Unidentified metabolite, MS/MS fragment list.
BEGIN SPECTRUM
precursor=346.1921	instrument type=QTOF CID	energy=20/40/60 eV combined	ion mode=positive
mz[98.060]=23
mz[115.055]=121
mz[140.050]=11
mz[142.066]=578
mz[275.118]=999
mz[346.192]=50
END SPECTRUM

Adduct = [M+H]+
Neutral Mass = 345.1841
Precursor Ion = C22H24N3O+
Neutral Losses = C4H9N (pyrrolidine) to 275.118
Formula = C22H23N3O
Groups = amide, aniline nitrogen, benzene ring, pyridine, pyrrolidine
Smiles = Cc1cc(C(=O)N2CCCC2)ccc1NCc1cnc2ccccc2c1
